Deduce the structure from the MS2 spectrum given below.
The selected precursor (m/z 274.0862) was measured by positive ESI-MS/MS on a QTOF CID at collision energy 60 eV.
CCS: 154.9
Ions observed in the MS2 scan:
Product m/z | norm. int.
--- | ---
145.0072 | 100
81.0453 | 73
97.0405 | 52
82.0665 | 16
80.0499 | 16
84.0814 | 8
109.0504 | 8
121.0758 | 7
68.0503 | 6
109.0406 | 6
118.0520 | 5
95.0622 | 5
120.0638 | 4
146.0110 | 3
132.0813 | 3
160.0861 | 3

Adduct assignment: [M+H]+. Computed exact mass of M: 273.0783. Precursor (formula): C10H16N3O4S+. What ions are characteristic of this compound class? 84.0814 = tetrahydropyridinium (piperidine type). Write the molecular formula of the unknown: C10H15N3O4S. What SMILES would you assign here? Cn1cc(S(=O)(=O)N2CCCC(C(=O)O)C2)cn1.
